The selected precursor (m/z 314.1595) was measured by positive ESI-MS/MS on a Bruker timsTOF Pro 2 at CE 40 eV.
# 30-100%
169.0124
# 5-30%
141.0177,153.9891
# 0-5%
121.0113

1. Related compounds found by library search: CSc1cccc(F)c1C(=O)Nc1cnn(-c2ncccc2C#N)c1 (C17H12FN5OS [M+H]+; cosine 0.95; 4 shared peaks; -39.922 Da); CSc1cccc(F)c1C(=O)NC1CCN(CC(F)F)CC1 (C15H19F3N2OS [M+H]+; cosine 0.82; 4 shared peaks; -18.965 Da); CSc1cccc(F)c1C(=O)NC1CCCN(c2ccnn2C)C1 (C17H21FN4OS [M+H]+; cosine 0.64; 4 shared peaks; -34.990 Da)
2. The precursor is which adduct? [M+H]+
3. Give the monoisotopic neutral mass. 313.1512
4. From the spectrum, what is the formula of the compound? C16H24FNO2S
5. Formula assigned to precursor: C16H25FNO2S+
6. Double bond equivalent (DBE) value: 5
7. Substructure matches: amide, alcohol, thioether, benzene ring, aryl fluoride
8. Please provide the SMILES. CSc1cccc(F)c1C(=O)NC(CO)CCC(C)(C)C
